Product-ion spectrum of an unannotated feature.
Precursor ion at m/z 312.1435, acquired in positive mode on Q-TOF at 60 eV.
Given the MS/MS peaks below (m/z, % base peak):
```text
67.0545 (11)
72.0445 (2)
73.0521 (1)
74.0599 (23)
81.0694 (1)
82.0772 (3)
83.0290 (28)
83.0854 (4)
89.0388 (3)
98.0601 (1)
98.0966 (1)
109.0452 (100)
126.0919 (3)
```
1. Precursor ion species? [M+H]+
2. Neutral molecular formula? C16H22FNO2S
3. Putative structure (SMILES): CC(C(=O)NC1CCCCC1)S(=O)Cc1cccc(F)c1
